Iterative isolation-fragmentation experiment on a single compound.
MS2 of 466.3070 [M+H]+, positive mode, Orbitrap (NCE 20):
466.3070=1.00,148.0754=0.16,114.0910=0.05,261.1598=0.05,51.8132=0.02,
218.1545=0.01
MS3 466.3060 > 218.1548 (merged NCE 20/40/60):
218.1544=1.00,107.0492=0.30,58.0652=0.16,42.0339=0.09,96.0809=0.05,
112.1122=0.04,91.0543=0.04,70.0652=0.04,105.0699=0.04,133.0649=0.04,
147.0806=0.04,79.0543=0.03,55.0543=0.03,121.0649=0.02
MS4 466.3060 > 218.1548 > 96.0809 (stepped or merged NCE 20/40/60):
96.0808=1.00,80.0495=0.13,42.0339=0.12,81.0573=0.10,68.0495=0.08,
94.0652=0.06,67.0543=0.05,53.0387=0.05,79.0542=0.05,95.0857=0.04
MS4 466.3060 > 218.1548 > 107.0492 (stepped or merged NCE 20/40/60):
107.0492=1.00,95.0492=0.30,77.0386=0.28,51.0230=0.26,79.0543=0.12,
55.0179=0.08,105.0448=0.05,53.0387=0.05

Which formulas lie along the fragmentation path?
C28H40N3O3+ -(C14H20N2O2)-> C14H20NO+ -(C8H10O)-> C6H10N+
C28H40N3O3+ -(C14H20N2O2)-> C14H20NO+ -(C7H13N)-> C7H7O+
- Composition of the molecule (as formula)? C28H39N3O3
- What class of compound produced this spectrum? Phenylpiperidines
- Compound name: JDTic
- Identify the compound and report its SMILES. C1CN(CC(NC(=O)C2Cc3ccc(O)cc3CN2)C(C)C)CC(C)C1(C)c1cccc(O)c1
